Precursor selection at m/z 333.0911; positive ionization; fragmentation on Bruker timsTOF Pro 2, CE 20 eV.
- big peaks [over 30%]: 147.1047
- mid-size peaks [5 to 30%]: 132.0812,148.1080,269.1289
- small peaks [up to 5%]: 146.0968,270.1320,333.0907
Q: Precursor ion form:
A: [M+H]+
Q: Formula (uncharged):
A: C16H16N2O4S
Q: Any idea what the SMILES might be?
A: CC1(C)CN(S(=O)(=O)c2cc(C(=O)O)ccn2)c2ccccc21
